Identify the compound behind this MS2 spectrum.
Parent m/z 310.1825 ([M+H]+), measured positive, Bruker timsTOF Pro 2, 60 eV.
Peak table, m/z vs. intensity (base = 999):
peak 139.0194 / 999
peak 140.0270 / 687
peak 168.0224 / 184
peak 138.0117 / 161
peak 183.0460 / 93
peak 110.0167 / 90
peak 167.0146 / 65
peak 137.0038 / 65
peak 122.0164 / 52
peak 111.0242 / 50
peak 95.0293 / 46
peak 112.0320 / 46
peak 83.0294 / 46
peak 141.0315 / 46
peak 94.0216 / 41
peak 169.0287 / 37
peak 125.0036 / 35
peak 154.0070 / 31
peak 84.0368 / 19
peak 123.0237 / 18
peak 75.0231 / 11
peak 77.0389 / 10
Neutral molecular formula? C17H24FNO3. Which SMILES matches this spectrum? CCC1CCCN(C(=O)c2c(F)ccc(OC)c2OC)CC1. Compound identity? 4-ethyl-1-(6-fluoro-2,3-dimethoxybenzoyl)azepane.
